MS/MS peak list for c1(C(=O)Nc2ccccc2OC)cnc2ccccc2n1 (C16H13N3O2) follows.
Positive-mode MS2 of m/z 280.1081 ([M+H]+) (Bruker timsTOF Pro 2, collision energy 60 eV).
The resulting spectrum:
{102.034, 100} {129.045, 38} {75.023, 13} {77.039, 7} {76.018, 4} {74.015, 3} {131.060, 3} {104.048, 3} {220.087, 2}
Ion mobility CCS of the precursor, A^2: 162.4
